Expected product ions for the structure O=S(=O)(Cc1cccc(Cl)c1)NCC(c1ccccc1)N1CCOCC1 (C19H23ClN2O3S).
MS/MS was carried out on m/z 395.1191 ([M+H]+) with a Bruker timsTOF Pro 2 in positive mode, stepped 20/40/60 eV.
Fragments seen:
(88.076 m/z, 10) (C4H10NO+)
(89.039 m/z, 4) (C7H5+)
(99.000 m/z, 2)
(118.066 m/z, 2) (C8H8N+)
(119.073 m/z, 3) (C8H9N+)
(125.016 m/z, 100) (C7H6Cl+)
(244.089 m/z, 30)
(395.120 m/z, 32) (C19H24ClN2O3S+)
Ion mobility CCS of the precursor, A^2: 184.9
